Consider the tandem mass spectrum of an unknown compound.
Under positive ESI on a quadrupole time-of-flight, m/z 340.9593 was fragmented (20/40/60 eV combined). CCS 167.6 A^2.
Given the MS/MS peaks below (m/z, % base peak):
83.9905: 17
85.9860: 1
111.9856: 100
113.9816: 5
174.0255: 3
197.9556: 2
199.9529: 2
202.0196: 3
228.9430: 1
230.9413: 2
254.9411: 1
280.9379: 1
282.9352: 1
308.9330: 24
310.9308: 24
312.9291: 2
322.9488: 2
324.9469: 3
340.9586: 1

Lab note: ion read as [M+H]+, so M = 340.9593 - 1.0073 = 339.9520 Da.
The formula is C12H9BrN2O3S (+0.9 ppm, RDBE 9).
Formulas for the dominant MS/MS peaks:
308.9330 C11H6BrN2O2S+, loss of methanol (CH4O)
111.9856 C4H2NOS+, loss of C8H8BrNO2
83.9905 C3H2NS+, loss of C9H8BrNO3
Substructure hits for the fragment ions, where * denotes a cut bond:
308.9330 *C(=O)c1cc(NC(=O)c2cscn2)ccc1Br
111.9856 *C(=O)c1cscn1
83.9905 *c1cscn1
The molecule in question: methyl 2-bromo-5-(1,3-thiazole-4-amido)benzoate (C12H9BrN2O3S), SMILES C(=O)(Nc1ccc(Br)c(C(=O)OC)c1)c1cscn1.
